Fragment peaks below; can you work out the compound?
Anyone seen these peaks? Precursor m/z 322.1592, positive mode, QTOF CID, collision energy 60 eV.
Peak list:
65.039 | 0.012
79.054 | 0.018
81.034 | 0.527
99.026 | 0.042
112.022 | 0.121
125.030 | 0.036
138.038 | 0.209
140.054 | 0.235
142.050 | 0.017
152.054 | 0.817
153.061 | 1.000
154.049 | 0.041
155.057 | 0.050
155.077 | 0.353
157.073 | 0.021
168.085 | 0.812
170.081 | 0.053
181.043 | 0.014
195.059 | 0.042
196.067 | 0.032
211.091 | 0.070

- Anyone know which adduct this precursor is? [M+H]+
- Fragment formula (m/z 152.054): C8H10NS+
- Loss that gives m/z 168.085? C7H10N2O2
- Elemental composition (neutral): C16H23N3O2S
- Structure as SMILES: CN(Cc1ccco1)C(=O)NCCc1nc(C(C)(C)C)cs1
- Name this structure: 1-[2-(4-tert-butyl-1,3-thiazol-2-yl)ethyl]-3-[(furan-2-yl)methyl]-3-methylurea
